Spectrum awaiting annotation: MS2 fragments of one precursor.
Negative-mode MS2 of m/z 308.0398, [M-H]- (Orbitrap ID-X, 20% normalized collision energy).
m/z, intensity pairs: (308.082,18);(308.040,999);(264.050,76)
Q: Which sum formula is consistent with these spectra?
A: C14H12FNO4S
Q: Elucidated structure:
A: Cc1cccc(S(=O)(=O)Nc2ccc(C(=O)O)c(F)c2)c1
